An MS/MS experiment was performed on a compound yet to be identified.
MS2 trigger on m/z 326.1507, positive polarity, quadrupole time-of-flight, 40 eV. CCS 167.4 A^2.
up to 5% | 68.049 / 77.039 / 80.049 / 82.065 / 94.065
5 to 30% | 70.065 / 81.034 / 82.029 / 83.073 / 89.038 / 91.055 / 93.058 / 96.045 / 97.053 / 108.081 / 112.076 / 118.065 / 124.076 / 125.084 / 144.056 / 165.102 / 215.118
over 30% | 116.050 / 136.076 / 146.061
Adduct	[M+H]+
Formula	C18H19N3O3
Smiles	Cc1cc(C2CCCN2C(=O)COc2ccc(CC#N)cc2)on1
